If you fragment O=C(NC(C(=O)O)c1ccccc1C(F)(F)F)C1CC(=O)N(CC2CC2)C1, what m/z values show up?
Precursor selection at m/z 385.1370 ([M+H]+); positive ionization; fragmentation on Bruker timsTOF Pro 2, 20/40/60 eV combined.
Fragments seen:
major (30-100%):
84.081 [C5H10N+] 154.047 174.053 [C8H7F3N+] 331.091 [C14H14F3N2O4+] 385.138 [C18H20F3N2O4+]
moderate (5-30%):
84.044 [C4H6NO+] 132.045 [C8H6NO+] 134.041 155.030 [C8H5F2O+] 203.032 [C9H6F3O2+] 220.058 [C9H9F3NO2+] 256.059 [C12H9F3NO2+] 268.059 [C13H9F3NO2+] 285.085 [C13H12F3N2O2+] 302.065 [C13H11F3NO4+] 339.132 [C17H18F3N2O2+]
